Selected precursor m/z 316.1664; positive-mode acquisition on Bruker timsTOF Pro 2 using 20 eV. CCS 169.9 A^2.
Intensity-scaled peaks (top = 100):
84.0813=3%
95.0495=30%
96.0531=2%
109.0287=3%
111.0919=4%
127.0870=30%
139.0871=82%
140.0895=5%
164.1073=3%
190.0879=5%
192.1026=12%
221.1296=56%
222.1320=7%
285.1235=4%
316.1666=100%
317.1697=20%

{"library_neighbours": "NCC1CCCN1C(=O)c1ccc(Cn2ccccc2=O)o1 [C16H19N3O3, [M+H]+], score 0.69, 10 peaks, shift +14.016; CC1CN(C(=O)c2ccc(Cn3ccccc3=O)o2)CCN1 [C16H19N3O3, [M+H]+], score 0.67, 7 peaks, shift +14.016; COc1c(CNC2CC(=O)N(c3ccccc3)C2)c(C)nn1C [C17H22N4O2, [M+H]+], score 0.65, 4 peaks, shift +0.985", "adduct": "[M+H]+", "candidate_formulas": "C10H21N9OS (+0.5 ppm), C15H26NO4P (-2.6 ppm), C17H21N3O3 (+2.6 ppm), C12H22ClN7O (+5.4 ppm); 33 CHNOPSFCl formulas within 10 ppm", "formula": "C17H21N3O3", "fragments": "285.1235 C16H17N2O3+, 221.1296 C12H17N2O2+, 192.1026 C11H14NO2+, 190.0879 C11H12NO2+, 139.0871 C7H11N2O+, 127.0870 C6H11N2O+, 111.0919 C6H11N2+, 95.0495 C6H7O+", "neutral_losses": "CH5N (methylamine) to 285.1235", "name": "1-({5-[3-(methylamino)piperidine-1-carbonyl]furan-2-yl}methyl)-1,2-dihydropyridin-2-one", "smiles": "CNC1CCCN(C(=O)c2ccc(Cn3ccccc3=O)o2)C1"}
